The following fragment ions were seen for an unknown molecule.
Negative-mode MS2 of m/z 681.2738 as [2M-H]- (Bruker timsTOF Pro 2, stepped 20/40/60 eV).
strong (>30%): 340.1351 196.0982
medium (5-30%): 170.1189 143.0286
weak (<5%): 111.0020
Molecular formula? C15H23N3O4S. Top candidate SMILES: COCc1csc(NC(=O)NC(C)C2CC(C(=O)O)C2(C)C)n1.
